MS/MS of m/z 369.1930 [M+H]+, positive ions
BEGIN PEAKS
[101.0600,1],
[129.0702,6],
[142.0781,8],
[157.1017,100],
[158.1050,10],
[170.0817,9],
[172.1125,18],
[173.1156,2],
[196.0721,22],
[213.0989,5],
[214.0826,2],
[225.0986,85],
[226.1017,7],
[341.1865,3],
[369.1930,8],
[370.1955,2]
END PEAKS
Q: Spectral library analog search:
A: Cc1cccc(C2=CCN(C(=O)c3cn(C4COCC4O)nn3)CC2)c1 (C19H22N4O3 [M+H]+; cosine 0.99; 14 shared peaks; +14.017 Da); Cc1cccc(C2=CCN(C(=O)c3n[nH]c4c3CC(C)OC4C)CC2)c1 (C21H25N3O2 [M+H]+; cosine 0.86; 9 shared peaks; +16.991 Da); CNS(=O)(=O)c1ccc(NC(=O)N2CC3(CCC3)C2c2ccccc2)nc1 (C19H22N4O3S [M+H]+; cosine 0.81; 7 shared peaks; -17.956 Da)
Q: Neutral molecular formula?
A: C20H24N4O3
Q: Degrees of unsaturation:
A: 11
Q: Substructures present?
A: amide, methoxy, benzene ring
Q: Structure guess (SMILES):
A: COC1COCC1n1cc(C(=O)N2CC=C(c3ccccc3C)CC2)nn1
Q: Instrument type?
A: Bruker timsTOF Pro 2
Q: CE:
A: 20 eV
Q: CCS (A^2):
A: 196.4
